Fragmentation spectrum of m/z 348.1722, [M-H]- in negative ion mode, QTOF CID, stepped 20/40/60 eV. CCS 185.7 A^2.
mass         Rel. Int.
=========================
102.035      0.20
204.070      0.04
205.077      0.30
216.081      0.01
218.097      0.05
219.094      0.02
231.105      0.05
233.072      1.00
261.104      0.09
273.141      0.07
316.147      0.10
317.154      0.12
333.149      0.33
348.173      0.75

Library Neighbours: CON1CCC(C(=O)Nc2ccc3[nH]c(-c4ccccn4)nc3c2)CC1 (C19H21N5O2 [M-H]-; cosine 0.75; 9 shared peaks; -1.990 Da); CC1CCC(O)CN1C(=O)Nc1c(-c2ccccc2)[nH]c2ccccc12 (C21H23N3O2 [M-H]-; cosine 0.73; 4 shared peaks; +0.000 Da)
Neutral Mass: 349.1790
Candidate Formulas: C21H23N3O2 (+1.3 ppm), C15H29Cl2N5 (-1.5 ppm), C18H27N3O2S (-8.4 ppm); 39 CHNOPSFCl formulas within 10 ppm
Formula: C21H23N3O2
Fragments: 333.149 C20H19N3O2-; 233.072 C15H9N2O-; 205.077 C14H9N2-
Rdbe: 12
Smiles: CON1CCC(C(=O)Nc2c(-c3ccccc3)[nH]c3ccccc23)CC1
